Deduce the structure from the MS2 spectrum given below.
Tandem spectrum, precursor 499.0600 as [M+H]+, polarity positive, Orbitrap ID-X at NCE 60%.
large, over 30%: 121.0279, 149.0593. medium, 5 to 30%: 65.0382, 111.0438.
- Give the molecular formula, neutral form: C21H23IO6
- Tentative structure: CCOc1ccc(C(=O)Oc2c(I)c(OCC)cc(OCC)c2C(C)=O)cc1
- Common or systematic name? 2-acetyl-3,5-diethoxy-6-iodophenyl4-ethoxybenzoate
